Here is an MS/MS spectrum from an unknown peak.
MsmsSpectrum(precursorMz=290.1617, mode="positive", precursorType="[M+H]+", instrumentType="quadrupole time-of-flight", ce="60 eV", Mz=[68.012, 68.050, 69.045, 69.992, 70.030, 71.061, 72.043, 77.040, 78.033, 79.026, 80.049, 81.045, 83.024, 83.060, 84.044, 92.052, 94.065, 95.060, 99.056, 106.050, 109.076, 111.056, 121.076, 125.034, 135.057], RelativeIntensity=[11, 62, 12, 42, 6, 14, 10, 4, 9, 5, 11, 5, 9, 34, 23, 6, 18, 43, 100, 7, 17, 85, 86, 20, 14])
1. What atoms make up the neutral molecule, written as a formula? C14H19N5O2
2. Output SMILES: Cc1cnn(C2CN(CCC(=O)Nc3cc(C)on3)C2)c1
